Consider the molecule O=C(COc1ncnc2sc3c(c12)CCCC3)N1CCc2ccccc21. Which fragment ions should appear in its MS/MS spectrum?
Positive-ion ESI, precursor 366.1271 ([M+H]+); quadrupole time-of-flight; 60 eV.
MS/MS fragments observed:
strong (>30%): 117.058 132.081 189.049
medium (5-30%): 91.055 103.055 105.070 115.054 118.065 130.065 131.073 135.027 149.018 162.038 180.048 190.046 191.038 191.064 192.048 207.059 219.059
Ion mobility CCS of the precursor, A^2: 192.0
